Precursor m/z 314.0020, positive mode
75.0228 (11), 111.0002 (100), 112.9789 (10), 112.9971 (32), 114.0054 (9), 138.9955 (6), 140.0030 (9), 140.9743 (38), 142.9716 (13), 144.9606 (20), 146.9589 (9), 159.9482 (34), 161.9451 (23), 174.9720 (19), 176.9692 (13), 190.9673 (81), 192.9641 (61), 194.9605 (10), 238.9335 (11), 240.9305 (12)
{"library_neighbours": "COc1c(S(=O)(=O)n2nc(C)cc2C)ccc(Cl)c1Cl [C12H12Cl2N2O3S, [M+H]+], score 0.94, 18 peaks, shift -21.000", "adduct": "[M+H]+", "candidate_formulas": "C11H2F3N3O5 (+0.2 ppm), C10H13Cl2NO4S (+1.6 ppm), C8H12Cl2F3NO2S (+9.4 ppm); 74 CHNOPSFCl formulas within 10 ppm", "formula": "C10H13Cl2NO4S", "precursor_ion": "C10H14Cl2NO4S+", "fragments": "238.9335 C7H5Cl2O3S+; 174.9720 C7H5Cl2O+; 144.9606 C6H3Cl2+; 138.9955 C7H4ClO+; 111.0002 C6H4Cl+", "groups": "alcohol, methoxy, sulfonamide, benzene ring, aryl chloride", "smiles": "COc1c(S(=O)(=O)NCCCO)ccc(Cl)c1Cl", "instrument": "Bruker timsTOF Pro 2", "collision_energy": "40 eV", "ccs": "161.1"}
